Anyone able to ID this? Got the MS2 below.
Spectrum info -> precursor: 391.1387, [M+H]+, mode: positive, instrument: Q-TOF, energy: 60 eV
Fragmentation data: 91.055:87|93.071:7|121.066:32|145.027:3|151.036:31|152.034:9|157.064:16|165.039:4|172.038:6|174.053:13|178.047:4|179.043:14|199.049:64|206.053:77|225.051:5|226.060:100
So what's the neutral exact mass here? 390.1304
m/z 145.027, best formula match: C9H5O2+
Give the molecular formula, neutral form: C19H17F3N4O2
What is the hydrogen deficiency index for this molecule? 12
Identify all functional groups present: amide, methoxy, benzene ring, trifluoromethyl
Propose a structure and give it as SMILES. COc1ccccc1CC(=O)NC(c1cccc(C(F)(F)F)c1)c1nnc[nH]1
